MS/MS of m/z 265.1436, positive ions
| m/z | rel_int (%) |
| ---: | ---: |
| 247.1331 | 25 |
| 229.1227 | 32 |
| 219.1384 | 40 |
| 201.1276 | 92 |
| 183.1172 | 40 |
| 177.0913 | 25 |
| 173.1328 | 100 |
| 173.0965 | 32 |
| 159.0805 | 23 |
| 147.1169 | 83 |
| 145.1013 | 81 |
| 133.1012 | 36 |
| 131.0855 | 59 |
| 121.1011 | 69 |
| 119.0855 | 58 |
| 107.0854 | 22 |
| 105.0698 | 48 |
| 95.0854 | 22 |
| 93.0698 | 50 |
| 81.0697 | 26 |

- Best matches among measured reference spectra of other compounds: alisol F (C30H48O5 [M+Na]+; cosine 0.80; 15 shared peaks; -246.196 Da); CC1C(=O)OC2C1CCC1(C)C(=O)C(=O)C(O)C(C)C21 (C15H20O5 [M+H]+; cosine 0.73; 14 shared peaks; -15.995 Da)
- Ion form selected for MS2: [M+H]+
- Candidate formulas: C15H20O4 (+0.6 ppm), C8H20N6O2S (-2.0 ppm), C10H21ClN4O2 (+3.9 ppm), C16H16N4 (-4.4 ppm); 8 CHNOPSFCl formulas within 5 ppm
- What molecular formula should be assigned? C15H20O4
- Can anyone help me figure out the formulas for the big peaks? 201.1276 C14H17O+, 173.1328 C13H17+, 147.1169 C11H15+, 145.1013 C11H13+, 121.1011 C9H13+
- What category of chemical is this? Terpene lactones
- Biosynthetic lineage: Terpenoids / Sesquiterpenoids
- What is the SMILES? C=C1C(=O)OCC1CC=C(C)CC1CC(C)C(=O)O1
- Identify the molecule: (4R)-3-methylidene-4-[(E)-3-methyl-4-(4-methyl-5-oxooxolan-2-yl)but-2-enyl]oxolan-2-one
- Which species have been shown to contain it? Anthemis pseudocotula, Anthemis indurata, Anthemis cotula, among others
- MS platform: Orbitrap ID-X
- Which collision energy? 30% (normalized)
